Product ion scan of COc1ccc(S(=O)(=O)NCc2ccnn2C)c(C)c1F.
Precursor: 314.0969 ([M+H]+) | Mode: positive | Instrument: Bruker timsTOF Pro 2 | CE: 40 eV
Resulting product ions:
++ (5 to 30%): [83.0611 [C4H7N2+] 96.0586 109.0459 [C7H6F+] 155.0514 203.0179 [C8H8FO3S+]]
+++ (over 30%): [95.0610 110.0720 139.0561 [C8H8FO+]]
CCS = 170.9
